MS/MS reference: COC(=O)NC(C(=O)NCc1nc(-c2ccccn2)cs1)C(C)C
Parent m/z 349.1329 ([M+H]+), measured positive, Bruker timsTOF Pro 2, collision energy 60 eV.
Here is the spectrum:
# >30%
135.0143
# 5-30%
98.0601 [C5H8NO+] 134.0068 175.0330 [C9H7N2S+]
# <5%
70.0655 [C4H8N+] 71.0731 [C4H9N+] 86.0961 [C5H12N+] 130.0868 [C6H12NO2+] 137.0100 163.0337 [C8H7N2S+]
CCS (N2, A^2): 178.2
